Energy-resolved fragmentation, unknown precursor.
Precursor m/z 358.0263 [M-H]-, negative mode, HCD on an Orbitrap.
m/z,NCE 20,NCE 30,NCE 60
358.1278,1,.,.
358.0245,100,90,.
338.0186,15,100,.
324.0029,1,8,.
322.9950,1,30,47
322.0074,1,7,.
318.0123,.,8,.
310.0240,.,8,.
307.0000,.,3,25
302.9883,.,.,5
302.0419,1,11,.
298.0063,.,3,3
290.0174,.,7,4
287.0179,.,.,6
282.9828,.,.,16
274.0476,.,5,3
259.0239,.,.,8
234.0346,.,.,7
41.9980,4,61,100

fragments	338.0186 C16H8ClF3NO2-, 322.9950 C15H5ClF3NO2-, 307.0000 C15H5ClF3NO-, 302.0419 C16H7F3NO2-, 41.9980 CNO-
formula	C16H10ClF4NO2
smiles	c1cc(Cl)cc(C2(F)C(=O)Nc3cc(C(F)(F)F)ccc32)c1OC
name	Flindokalner
